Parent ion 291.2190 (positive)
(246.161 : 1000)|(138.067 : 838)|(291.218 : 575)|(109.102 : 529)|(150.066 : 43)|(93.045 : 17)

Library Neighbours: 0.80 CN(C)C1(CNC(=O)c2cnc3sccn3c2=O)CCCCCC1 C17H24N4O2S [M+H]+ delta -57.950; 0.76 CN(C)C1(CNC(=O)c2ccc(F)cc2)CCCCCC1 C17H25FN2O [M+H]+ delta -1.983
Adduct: [M+H]+
Formula: C16H26N4O
Fragments: 246.161 C14H20N3O+; 150.066 C7H8N3O+; 138.067 C6H8N3O+; 109.102 C8H13+
Smiles: Cc1nccc(C(=O)NCC2(N(C)C)CCCCCC2)n1
Instrument: Bruker timsTOF Pro 2
Collision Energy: 20 eV
